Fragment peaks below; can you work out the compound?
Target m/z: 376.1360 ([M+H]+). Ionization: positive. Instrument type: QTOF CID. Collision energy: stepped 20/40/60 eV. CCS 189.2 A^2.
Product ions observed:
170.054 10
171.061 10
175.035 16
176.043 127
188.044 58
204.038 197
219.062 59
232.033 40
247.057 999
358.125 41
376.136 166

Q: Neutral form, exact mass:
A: 375.1282
Q: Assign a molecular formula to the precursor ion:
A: C20H20F2NO4+
Q: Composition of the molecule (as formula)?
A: C20H19F2NO4
Q: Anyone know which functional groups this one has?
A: carboxylic acid, amide, methoxy, benzene ring, piperidine, aryl fluoride
Q: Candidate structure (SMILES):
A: COc1ccc(-c2ccc(C(=O)N3CCCC(C(=O)O)C3)c(F)c2)c(F)c1
